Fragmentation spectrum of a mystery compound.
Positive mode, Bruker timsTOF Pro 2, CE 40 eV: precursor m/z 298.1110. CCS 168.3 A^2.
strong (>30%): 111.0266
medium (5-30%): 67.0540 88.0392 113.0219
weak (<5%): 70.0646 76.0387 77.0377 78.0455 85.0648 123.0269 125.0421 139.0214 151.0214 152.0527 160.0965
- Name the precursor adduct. [M+H]+
- So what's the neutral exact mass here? 297.1035
- Calculated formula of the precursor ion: C14H20NO4S+
- Which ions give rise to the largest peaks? 111.0266 C6H7S+; 88.0392 C3H6NO2+; 67.0540 C5H7+
- Give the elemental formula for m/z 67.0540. C5H7+
- Anyone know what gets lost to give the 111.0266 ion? C8H13NO4
- Which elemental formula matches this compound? C14H19NO4S
- Total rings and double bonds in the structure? 6
- Which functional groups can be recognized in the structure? carboxylic acid, amide, thiophene
- Structural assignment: Cc1ccc(CC(=O)N(CC(=O)O)C2CCOCC2)s1
- Which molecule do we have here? 2-[2-(5-methylthiophen-2-yl)-N-(oxan-4-yl)acetamido]acetic acid
